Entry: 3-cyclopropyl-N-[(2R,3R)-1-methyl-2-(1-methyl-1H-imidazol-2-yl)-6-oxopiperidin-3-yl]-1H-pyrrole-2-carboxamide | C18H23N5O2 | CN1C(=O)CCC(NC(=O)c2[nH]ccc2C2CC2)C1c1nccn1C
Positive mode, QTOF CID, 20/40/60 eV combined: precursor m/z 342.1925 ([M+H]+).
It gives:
# +++, 30-100%
106.0662	178.0985	192.1142	209.1403	342.1925
# ++, 5-30%
83.0615	150.1034	164.1189	204.0776	235.1197
CCS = 181.2
